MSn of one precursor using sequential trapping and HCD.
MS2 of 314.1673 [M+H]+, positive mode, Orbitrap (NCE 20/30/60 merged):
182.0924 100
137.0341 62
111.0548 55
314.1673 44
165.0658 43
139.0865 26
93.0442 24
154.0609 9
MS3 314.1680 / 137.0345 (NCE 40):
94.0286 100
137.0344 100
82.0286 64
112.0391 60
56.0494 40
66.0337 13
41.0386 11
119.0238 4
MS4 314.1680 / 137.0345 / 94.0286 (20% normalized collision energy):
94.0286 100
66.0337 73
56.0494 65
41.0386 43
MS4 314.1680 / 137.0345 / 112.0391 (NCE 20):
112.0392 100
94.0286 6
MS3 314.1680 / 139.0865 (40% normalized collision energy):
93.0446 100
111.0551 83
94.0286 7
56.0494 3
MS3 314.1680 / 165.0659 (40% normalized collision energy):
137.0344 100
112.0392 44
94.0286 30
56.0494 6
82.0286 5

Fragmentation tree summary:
C15H22F2N3O2+, minus C9H17F2N gives C6H5N2O2+, minus CHNO gives C5H4NO+
C15H22F2N3O2+, minus C8H11F2NO gives C7H11N2O+
C15H22F2N3O2+, minus C7H13F2N gives C8H9N2O2+
Which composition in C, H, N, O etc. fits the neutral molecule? C15H21F2N3O2
Structure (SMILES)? C1CC(F)(F)CCC1(C)NC(=O)Nc1cccc(OCC)n1
